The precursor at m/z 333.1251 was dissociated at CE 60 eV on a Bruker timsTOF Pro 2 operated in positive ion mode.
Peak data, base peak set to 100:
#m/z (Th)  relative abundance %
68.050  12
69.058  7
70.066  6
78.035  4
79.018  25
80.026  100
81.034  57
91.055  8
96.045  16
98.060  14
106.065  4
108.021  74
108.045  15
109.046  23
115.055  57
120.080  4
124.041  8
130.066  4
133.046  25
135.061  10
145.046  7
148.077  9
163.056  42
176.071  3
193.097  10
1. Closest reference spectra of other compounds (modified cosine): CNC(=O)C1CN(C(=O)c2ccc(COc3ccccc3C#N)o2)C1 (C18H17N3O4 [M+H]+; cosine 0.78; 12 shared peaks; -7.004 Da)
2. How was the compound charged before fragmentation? [M+H]+
3. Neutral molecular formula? C17H17FN2O4
4. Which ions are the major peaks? 163.056 C10H8FO+; 109.046 C7H6F+; 81.034 C5H5O+; 80.026 C5H4O+; 79.018 C5H3O+
5. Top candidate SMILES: c1cc(COc2ccccc2F)oc1C(=O)N1CCC(C(N)=O)C1
